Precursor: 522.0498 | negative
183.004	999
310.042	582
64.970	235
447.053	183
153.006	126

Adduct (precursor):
[M+HCOO]-
Q: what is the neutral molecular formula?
C19H16ClN5O6S
Annotate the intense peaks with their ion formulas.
310.042 C13H13ClN3O2S-; 64.970 HO2S-
Substructures:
nitro; sulfonamide; benzene ring; pyridine; piperazine; aryl chloride
Output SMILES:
O=[N+]([O-])c1ccc(S(=O)(=O)N2CCN(c3ccnc4cc(Cl)ccc34)CC2)c([N+](=O)[O-])c1
Best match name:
VR23
MS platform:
Orbitrap ID-X
Collision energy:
NCE 15/20/60 merged
